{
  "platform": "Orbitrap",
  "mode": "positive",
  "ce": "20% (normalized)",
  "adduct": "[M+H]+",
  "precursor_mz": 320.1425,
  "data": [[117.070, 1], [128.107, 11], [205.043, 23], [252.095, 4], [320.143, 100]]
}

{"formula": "C16H21N3O2S", "smiles": "CC1OCCN(Cc2nc3sc4c(c3c(=O)[nH]2)CCC4)C1C"}
